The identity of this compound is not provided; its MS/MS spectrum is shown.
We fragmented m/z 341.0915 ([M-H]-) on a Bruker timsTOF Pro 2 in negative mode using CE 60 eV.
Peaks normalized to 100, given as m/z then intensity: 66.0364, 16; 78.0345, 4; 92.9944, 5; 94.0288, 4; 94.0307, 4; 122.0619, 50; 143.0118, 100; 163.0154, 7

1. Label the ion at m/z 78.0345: C5H4N-
2. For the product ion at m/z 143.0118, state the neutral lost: C9H11FN2O2
3. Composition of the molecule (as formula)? C16H14F4N2O2
4. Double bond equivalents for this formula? 9
5. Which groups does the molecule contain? amide; benzene ring; trifluoromethyl; aryl fluoride
6. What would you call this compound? 2-fluoro-N-[(4,5,6,7-tetrahydro-1,2-benzoxazol-3-yl)methyl]-5-(trifluoromethyl)benzamide
7. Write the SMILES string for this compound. C(F)(F)(F)c1ccc(F)c(C(=O)NCc2noc3c2CCCC3)c1
